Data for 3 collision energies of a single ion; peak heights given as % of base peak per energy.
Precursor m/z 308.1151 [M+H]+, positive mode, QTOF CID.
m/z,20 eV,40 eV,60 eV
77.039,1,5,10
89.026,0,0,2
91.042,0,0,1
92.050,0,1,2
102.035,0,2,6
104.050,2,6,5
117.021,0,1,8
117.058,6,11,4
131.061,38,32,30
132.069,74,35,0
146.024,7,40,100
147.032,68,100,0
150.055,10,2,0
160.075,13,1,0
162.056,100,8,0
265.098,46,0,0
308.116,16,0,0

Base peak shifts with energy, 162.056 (C9H8NO2+) first, then 146.024 (C8H4NO2+) at the top of the ramp.
Fragments	162.056 C9H8NO2+; 150.055 C8H8NO2+; 146.024 C8H4NO2+; 117.058 C8H7N+; 77.039 C6H5+
Formula	C16H13N5O2
Smiles	COc1cc(C#N)ccc1OCc1nnnn1-c1ccccc1
